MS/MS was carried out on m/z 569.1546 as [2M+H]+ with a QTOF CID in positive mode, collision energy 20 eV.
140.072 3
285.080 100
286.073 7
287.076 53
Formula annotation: C13H14ClFN2O2
Hydrogen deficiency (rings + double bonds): 7
